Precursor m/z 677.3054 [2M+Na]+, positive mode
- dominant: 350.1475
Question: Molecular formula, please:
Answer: C18H21N3O3
Question: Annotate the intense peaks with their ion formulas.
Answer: 350.1475 C18H21N3NaO3+
Question: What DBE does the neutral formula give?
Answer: 10
Question: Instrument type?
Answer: Bruker timsTOF Pro 2
Question: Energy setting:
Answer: 20 eV
Question: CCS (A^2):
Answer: 280.0
